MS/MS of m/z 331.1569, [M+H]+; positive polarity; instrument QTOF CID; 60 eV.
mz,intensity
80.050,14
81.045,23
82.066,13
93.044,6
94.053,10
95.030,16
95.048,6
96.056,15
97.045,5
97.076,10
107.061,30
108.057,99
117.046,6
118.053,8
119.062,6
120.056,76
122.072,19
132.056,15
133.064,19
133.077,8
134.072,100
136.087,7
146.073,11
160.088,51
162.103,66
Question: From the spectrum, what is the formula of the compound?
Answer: C17H19FN4O2
Question: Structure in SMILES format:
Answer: C1CCN(c2cccnn2)CC1NC(=O)COc1ccc(F)cc1
Question: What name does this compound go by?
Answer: 2-(4-fluorophenoxy)-N-[1-(pyridazin-3-yl)piperidin-3-yl]acetamide
